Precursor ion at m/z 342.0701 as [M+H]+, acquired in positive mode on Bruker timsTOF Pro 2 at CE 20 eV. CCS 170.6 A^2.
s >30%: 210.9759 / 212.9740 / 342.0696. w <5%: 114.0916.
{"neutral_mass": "341.0627", "precursor_ion": "C15H21BrNO3+", "fragments": "210.9759 C9H8BrO+", "formula": "C15H20BrNO3", "rdbe": "6", "groups": "amide, alcohol, benzene ring, morpholine, aryl bromide", "smiles": "Cc1cc(C(=O)N2CC(CO)OCC2C)c(C)cc1Br", "name": "[4-(4-bromo-2,5-dimethylbenzoyl)-5-methylmorpholin-2-yl]methanol"}
